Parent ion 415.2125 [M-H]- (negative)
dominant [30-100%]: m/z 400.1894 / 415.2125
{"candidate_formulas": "C10H26F6N10O (+0.6 ppm), C14H30F2N6O6 (+0.7 ppm), C25H28N4O2 (-3.5 ppm); 47 CHNOPSFCl formulas within 5 ppm", "formula": "C25H28N4O2", "fragments": "400.1894 C24H24N4O2-", "rdbe": "14", "groups": "amide, methoxy, tertiary amine, aniline nitrogen, benzene ring, pyridine, piperazine", "smiles": "COc1ccc(NC(=O)c2ccc(-c3ccncc3)c(C)c2)cc1N1CCN(C)CC1", "instrument": "Orbitrap ID-X", "collision_energy": "20% (normalized)"}
